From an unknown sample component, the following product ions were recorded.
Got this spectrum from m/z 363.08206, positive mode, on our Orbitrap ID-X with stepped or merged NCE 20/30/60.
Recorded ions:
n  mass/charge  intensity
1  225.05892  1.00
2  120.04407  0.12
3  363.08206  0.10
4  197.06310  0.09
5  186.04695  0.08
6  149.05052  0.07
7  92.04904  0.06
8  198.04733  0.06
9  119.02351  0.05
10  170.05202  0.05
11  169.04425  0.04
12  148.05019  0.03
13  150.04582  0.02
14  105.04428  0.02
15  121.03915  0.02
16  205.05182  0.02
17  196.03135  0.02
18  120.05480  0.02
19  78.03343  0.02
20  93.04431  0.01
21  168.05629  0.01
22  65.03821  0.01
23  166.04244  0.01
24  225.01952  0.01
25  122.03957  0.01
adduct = [M+H]+
fragments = 198.04733 C8H6F2N3O+; 197.06310 C8H7F2N4+; 170.05202 C7H6F2N3+
formula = C17H13ClF2N4O
smiles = O=C(c1ccc2nnc(C(F)F)n2c1)N1CCC1c1ccc(Cl)cc1
